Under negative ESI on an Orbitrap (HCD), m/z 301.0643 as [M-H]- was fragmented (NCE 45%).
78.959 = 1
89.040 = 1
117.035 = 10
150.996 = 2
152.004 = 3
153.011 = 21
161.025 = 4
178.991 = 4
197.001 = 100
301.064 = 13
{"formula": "C17H15ClO3", "rdbe": "10", "smiles": "O=C(C=Cc1ccc(Cl)c(O)c1)OCCc1ccccc1"}
